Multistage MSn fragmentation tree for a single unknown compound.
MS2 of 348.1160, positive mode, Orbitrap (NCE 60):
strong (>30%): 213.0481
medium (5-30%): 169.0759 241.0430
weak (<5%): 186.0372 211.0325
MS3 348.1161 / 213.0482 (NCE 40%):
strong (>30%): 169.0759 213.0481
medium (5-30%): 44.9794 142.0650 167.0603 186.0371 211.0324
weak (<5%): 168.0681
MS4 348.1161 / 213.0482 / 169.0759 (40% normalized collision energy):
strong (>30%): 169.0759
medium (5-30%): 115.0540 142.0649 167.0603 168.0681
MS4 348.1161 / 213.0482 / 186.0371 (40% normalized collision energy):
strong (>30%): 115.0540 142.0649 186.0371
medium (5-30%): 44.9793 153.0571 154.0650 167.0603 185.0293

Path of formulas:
C20H18N3OS+, minus C8H9NO gives C12H9N2S+, minus CS gives C11H9N2+
C20H18N3OS+, minus C8H9NO gives C12H9N2S+, minus CHN gives C11H8NS+
adduct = [M+H]+
formula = C20H17N3OS
name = 3-amino-8-methyl-N-(phenylmethyl)thieno[2,3-b]quinoline-2-carboxamide
smiles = Cc1cccc2cc3c(N)c(C(=O)NCc4ccccc4)sc3nc12
